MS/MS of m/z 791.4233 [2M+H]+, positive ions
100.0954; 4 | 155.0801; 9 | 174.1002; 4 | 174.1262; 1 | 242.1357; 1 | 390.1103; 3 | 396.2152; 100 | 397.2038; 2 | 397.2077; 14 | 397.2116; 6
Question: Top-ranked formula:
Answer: C20H25N7O2
Question: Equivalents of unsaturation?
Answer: 12
Question: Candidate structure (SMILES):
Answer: CC(C(=O)Nc1nc2ccccc2n1CCCn1ccnc1)N1CCNCC1=O
Question: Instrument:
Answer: Bruker timsTOF Pro 2
Question: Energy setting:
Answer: 40 eV
Question: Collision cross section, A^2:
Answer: 266.3
